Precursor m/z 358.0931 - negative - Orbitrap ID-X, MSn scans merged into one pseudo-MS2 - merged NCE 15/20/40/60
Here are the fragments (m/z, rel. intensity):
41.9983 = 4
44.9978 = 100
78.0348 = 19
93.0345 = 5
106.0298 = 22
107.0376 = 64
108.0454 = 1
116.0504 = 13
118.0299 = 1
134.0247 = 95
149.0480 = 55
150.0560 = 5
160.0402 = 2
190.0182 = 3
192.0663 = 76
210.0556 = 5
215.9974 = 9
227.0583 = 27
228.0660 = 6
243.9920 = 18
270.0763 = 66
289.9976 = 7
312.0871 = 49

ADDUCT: [M+HCOO]-
FORMULA: C17H15NO5
RDBE: 11
SMILES: CC(=O)Nc1ccc(OC2(C)OC(=O)c3ccccc3O2)cc1
NAME: Parcetasal
